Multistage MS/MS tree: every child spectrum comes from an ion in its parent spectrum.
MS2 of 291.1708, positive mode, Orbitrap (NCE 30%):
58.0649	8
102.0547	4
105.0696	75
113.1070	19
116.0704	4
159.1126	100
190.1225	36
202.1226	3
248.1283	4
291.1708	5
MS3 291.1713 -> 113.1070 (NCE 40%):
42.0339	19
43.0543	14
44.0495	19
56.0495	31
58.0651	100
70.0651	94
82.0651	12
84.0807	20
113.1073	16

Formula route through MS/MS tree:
C16H23N2O3+ -(C10H10O3)-> C6H13N2+
ADDUCT: [M+H]+
FORMULA: C16H22N2O3
SMILES: CC(C(=O)N1CCCN(CC(=O)O)CC1)c1ccccc1
